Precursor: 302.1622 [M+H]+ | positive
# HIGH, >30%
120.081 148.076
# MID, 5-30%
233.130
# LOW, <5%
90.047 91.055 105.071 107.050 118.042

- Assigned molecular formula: C15H19N5O2
- Major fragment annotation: 233.130 C13H17N2O2+, 148.076 C9H10NO+, 120.081 C8H10N+
- Structure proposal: C1CN(Cc2ccc(C(=O)NC)cc2)C(c2nc[nH]n2)CO1
- Instrument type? Bruker timsTOF Pro 2
- CE: 40 eV
- CCS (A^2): 174.6
